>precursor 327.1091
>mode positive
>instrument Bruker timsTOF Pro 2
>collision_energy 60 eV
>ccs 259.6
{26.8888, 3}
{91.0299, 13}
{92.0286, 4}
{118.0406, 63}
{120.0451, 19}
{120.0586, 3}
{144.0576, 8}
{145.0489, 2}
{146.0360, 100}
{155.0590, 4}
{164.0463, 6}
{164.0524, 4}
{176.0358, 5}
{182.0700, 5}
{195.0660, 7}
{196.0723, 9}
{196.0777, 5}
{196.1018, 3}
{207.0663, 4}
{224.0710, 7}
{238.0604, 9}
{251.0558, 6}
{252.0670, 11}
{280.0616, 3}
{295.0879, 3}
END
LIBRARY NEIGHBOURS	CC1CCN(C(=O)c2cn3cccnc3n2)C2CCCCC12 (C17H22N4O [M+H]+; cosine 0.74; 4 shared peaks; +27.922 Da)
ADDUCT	[M+H]+
NEUTRAL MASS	326.1015
FORMULA	C16H14N4O4
FRAGMENTS	251.0558 C13H7N4O2+; 238.0604 C13H8N3O2+; 207.0663 C12H7N4+; 176.0358 C9H6NO3+; 146.0360 C7H4N3O+; 120.0451 C7H6NO+; 118.0406 C6H4N3+
SMILES	COC(=O)c1cc(OC)ccc1NC(=O)c1cn2cccnc2n1
